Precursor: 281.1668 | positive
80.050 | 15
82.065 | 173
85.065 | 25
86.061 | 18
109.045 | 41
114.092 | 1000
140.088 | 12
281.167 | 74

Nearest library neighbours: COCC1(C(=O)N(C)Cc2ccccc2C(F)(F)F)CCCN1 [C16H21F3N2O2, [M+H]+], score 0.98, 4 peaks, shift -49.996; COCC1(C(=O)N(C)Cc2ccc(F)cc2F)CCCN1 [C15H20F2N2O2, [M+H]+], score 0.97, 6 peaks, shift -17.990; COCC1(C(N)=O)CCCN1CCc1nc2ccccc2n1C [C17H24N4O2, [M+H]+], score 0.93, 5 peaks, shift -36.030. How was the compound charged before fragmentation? [M+H]+. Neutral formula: C15H21FN2O2. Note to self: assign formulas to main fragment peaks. 114.092 C6H12NO+; 109.045 C7H6F+; 82.065 C5H8N+. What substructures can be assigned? amide; methoxy; secondary amine; benzene ring; pyrrolidine; aryl fluoride. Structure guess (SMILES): C(c1ccccc1F)N(C)C(=O)C1(COC)CCCN1. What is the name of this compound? N-[(2-fluorophenyl)methyl]-2-(methoxymethyl)-N-methylpyrrolidine-2-carboxamide. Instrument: Bruker timsTOF Pro 2. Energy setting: 20/40/60 eV combined. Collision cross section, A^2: 162.8.
